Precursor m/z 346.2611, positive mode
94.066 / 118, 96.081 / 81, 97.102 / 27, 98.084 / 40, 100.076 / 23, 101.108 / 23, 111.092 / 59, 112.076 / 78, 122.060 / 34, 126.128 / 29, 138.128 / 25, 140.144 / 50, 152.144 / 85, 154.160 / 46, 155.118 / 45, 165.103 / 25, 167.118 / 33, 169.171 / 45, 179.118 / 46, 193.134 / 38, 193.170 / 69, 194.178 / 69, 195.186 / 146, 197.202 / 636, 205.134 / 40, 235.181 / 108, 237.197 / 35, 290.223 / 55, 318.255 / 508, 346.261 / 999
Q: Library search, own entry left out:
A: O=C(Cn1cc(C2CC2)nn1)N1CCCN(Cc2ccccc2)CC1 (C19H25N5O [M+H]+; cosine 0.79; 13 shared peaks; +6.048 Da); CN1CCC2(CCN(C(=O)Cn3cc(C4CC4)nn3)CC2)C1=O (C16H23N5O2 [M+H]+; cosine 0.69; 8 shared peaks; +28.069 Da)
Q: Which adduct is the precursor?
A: [M+H]+
Q: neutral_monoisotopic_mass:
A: 345.2529
Q: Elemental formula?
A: C19H31N5O
Q: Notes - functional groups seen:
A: amide, tertiary amine
Q: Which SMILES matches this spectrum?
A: O=C(Cn1cc(C2CC2)nn1)N1CCCN(CC2CCCCC2)CC1
Q: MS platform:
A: Bruker timsTOF Pro 2
Q: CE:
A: 20/40/60 eV combined
Q: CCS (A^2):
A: 183.0
